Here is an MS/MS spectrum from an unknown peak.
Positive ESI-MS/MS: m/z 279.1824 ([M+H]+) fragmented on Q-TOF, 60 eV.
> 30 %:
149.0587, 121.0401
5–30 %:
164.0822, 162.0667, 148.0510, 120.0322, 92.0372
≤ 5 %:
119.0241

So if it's [M+H]+, the molecule itself is 279.1824 - 1.0073 = 278.1751 Da.
Mass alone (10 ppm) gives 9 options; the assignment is C14H22N4O2, error +3.0 ppm, RDBE 6.
Annotated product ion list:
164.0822 C8H10N3O+, loss of C6H13NO
162.0667 C8H8N3O+, loss of C6H15NO
148.0510 C7H6N3O+, loss of C7H17NO
121.0401 C6H5N2O+, loss of C8H18N2O
120.0322 C6H4N2O+, loss of C8H19N2O
119.0241 C6H3N2O+, loss of C8H20N2O
92.0372 C5H4N2+, loss of C9H19N2O2
Cleavage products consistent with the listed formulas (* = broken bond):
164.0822 *C(=O)Nc1ccc(N(C)C)nc1
162.0667 *C(=O)Nc1ccc(N(C)C)nc1
121.0401 *C(=O)Nc1ccc(*)nc1
120.0322 *C(=O)Nc1ccc(*)nc1
Final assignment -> N-[6-(dimethylamino)pyridin-3-yl]-2,6-dimethylmorpholine-4-carboxamide, C14H22N4O2, CC1CN(C(=O)Nc2ccc(N(C)C)nc2)CC(C)O1
